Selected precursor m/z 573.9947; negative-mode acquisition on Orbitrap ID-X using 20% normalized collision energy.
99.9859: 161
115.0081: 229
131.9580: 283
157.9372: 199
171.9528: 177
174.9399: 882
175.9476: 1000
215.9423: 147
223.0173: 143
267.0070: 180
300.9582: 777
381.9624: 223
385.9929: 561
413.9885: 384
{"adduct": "[M-H]-", "formula": "C17H17N7O8S4", "precursor_ion": "C17H16N7O8S4-", "fragments": "175.9476 C4H2NO3S2-; 131.9580 C3H2NOS2-; 115.0081 C2H3N4S-", "rdbe": "13", "smiles": "COC1(NC(=O)C2SC(=C(C(N)=O)C(=O)O)S2)C(=O)N2C(C(=O)O)=C(CSc3nnnn3C)CSC21", "name": "cefotetan"}
